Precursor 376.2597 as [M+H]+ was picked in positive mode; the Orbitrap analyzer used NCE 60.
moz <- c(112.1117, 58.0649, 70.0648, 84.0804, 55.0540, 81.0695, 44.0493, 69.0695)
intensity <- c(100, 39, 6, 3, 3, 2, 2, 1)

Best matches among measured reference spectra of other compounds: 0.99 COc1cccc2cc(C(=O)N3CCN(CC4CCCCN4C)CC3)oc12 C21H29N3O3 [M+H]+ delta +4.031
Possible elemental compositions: C21H33N3O3 (+0.6 ppm), C18H34FN3O4 (-2.4 ppm), C16H34ClN7O (+2.9 ppm), C19H38NO4P (-3.8 ppm), C20H38ClNO3 (-4.3 ppm); 11 CHNOPSFCl formulas within 5 ppm
Formula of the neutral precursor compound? C21H33N3O3
Key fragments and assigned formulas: 112.1117 C7H14N+, 70.0648 C4H8N+, 58.0649 C3H8N+
What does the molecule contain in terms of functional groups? amide; methoxy; tertiary amine; benzene ring; piperidine; piperazine
Compound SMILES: COc1ccc(OC)c(CC(=O)N2CCN(CC3CCCCN3C)CC2)c1
